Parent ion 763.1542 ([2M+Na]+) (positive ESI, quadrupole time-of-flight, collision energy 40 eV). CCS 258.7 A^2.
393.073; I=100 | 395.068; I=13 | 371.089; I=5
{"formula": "C16H19FN2O3S2", "rdbe": "8"}
